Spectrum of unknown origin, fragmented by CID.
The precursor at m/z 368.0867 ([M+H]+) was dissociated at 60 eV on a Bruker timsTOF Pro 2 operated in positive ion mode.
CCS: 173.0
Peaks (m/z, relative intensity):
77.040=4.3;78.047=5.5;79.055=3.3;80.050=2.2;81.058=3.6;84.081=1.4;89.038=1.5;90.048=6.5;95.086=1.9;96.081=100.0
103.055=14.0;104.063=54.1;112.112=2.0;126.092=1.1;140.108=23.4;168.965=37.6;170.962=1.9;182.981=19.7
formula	C17H22BrNO3
groups	carboxylic acid, amide, benzene ring, piperidine, aryl bromide
smiles	O=C(O)CCC1CCCN(C(=O)CCc2ccccc2Br)C1
